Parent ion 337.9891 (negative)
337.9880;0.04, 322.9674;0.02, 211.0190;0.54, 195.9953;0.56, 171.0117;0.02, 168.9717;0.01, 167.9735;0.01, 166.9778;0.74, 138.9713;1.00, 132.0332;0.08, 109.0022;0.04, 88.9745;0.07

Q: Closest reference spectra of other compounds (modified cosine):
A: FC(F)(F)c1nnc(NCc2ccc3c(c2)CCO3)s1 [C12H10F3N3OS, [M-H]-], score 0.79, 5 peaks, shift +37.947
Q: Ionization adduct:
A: [M-H]-
Q: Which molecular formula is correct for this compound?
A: C10H8F3N3O3S2
Q: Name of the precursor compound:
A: 4-methoxy-N-[5-(trifluoromethyl)-1,3,4-thiadiazol-2-yl]benzene-1-sulfonamide
Q: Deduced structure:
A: c1cc(S(=O)(=O)Nc2nnc(C(F)(F)F)s2)ccc1OC
Q: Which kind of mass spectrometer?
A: Bruker timsTOF Pro 2
Q: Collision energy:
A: 40 eV
Q: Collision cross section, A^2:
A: 166.0
